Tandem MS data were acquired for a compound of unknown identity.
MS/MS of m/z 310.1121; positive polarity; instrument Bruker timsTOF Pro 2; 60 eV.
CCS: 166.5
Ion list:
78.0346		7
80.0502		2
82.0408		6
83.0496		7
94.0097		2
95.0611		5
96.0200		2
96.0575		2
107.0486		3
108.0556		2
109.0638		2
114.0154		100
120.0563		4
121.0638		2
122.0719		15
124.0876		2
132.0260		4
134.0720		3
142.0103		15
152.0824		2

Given [M+H]+, one obtains M = 310.1121 - 1.0073 = 309.1048 Da.
Mass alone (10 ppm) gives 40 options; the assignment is C13H13F2N5O2, error +3.5 ppm, RDBE 9.
MS2 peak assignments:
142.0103 C6H2F2NO+, loss of C7H12N4O
114.0154 C5H2F2N+, loss of C8H12N4O2
83.0496 C5H7O+, loss of C8H7F2N5O
Matched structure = 3,5-difluoro-N-{[(2S,3S)-2-(1H-1,2,4-triazol-5-yl)oxolan-3-yl]methyl}pyridine-2-carboxamide, C13H13F2N5O2, C1COC(c2ncn[nH]2)C1CNC(=O)c1ncc(F)cc1F
WARNING: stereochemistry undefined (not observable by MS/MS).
